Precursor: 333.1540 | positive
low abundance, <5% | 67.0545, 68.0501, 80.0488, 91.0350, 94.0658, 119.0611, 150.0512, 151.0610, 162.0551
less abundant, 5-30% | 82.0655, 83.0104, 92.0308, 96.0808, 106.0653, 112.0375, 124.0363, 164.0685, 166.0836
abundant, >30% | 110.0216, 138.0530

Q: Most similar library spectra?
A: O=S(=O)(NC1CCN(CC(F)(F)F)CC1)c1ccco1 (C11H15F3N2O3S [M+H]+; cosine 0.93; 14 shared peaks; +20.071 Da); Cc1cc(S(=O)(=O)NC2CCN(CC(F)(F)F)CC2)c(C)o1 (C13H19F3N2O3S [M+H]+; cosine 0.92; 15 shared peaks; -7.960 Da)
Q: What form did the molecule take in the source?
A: [M+H]+
Q: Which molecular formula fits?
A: C14H19F3N4O2
Q: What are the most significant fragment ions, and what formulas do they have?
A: 138.0530 C5H7F3N+, 110.0216 C3H3F3N+, 83.0104 C2H2F3+
Q: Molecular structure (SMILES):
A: COc1ncc(NC2CCN(CC(F)(F)F)CC2)cc1C(N)=O
Q: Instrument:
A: Bruker timsTOF Pro 2
Q: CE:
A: 60 eV
Q: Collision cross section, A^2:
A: 173.7
